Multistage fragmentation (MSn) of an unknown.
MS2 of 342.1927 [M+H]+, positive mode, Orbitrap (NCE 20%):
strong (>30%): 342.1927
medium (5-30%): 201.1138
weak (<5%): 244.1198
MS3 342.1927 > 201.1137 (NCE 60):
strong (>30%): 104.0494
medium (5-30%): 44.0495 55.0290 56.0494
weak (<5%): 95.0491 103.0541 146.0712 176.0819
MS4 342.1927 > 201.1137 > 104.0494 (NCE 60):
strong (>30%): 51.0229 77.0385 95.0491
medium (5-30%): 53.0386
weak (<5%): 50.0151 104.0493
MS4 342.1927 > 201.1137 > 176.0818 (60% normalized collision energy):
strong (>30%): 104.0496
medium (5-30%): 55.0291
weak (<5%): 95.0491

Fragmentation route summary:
C18H24N5O2+ -(C7H11NO2)-> C11H13N4+ -(C4H7N3)-> C7H6N+
Formula	C18H23N5O2
Smiles	O=C(NC1CCC(O)CC1)N1CCn2c(nnc2-c2ccccc2)C1
